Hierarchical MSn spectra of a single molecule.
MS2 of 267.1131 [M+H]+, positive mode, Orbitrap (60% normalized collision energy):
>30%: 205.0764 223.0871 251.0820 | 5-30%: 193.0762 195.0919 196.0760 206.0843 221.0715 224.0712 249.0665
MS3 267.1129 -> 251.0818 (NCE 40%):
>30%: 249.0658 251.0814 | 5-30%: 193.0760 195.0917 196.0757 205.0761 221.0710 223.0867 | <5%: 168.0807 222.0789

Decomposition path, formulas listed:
C16H15N2O2+ -(CH4)-> C15H11N2O2+
Formula	C16H14N2O2
Class	Benzenoids > Benzene and substituted derivatives
Smiles	COc1ccc(C=C(C#N)c2cccnc2)cc1OC
